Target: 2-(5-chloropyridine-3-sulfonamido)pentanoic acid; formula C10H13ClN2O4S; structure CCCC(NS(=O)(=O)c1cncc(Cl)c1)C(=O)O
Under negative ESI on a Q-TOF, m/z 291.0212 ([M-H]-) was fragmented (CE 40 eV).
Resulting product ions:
77.9653 4 NO2S-
91.0299 2
111.9962 76 C5H3ClN-
127.0071 42
127.9903 2
175.9581 18 C5H3ClNO2S-
190.9696 100 C5H4ClN2O2S-
